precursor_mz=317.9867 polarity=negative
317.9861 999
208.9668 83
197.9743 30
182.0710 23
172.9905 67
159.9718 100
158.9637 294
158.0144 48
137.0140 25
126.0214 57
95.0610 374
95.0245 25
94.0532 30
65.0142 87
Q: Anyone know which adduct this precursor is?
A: [M-H]-
Q: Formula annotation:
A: C11H11Cl2N3O2S
Q: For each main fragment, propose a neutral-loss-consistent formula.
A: 159.9718 C6H4Cl2N-; 158.9637 C6H3Cl2N-; 95.0610 C5H7N2-
Q: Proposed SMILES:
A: Cc1nn(C)cc1S(=O)(=O)Nc1ccc(Cl)c(Cl)c1
Q: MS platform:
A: Orbitrap ID-X, MSn scans merged into one pseudo-MS2
Q: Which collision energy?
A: NCE 20/40/45/60 merged
